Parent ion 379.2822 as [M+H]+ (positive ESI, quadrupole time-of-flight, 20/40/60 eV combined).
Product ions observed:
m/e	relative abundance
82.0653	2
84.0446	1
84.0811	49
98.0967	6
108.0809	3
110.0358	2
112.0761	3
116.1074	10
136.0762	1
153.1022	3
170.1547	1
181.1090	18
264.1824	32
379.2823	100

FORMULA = C19H34N6O2
SMILES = Cc1c(C(=O)NCC(C)(C)N2CC(C)OC(C)C2)nnn1C1CCNCC1
